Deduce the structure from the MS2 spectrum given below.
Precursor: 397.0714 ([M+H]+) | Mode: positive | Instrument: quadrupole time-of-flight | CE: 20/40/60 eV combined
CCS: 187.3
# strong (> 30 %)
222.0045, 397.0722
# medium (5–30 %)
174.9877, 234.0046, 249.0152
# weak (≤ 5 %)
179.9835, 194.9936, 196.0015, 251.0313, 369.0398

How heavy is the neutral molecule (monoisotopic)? 396.0635
Elemental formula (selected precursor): C14H17ClF3N4O2S+
Annotate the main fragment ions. 249.0152 C8H5ClF3N4+, 234.0046 C8H4ClF3N3+, 222.0045 C7H4ClF3N3+
What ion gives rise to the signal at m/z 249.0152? C8H5ClF3N4+
What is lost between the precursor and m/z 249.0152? C6H12O2S
Write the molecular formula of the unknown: C14H16ClF3N4O2S
What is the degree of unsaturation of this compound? 7
Which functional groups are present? sulfonamide, pyridine, trifluoromethyl, aryl chloride
Translate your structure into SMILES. O=S(=O)(CCC1CCC1)NCc1nnc2c(Cl)cc(C(F)(F)F)cn12
